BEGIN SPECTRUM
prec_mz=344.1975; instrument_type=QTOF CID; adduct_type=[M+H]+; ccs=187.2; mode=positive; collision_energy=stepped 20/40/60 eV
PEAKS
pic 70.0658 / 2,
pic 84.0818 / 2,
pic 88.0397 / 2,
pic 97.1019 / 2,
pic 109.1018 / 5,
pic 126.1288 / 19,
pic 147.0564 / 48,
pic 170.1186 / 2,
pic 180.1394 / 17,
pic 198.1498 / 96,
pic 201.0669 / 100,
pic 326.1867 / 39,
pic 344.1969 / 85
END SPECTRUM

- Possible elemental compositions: C19H25N3O3 (+1.8 ppm), C17H27F2N3S (+2.5 ppm), C18H30ClNO3 (-3.5 ppm), C13H30ClN3O5 (+8.2 ppm); 40 CHNOPSFCl formulas within 10 ppm
- Which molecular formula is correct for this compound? C19H25N3O3
- Which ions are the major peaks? 326.1867 C19H24N3O2+, 201.0669 C11H9N2O2+, 198.1498 C11H20NO2+, 180.1394 C11H18NO+, 147.0564 C8H7N2O+, 126.1288 C8H16N+, 109.1018 C8H13+
- Anything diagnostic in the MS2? 84.0818 = tetrahydropyridinium (piperidine type)
- Structural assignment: CC(C)C1(O)CCN(C(=O)CCn2cnc3ccccc3c2=O)CC1
